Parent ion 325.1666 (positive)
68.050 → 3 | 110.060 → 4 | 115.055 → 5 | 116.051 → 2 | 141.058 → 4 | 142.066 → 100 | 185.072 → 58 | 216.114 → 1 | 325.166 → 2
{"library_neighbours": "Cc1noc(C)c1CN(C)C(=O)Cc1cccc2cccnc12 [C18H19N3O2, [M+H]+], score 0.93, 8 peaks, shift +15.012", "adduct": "[M+H]+", "formula": "C18H20N4O2", "fragments": "185.072 C11H9N2O+, 142.066 C10H8N+, 110.060 C6H8NO+", "smiles": "Cc1noc(C)c1CN(C)C(=O)NCc1cccc2cccnc12", "instrument": "Bruker timsTOF Pro 2", "collision_energy": "20/40/60 eV combined", "ccs": "170.8"}
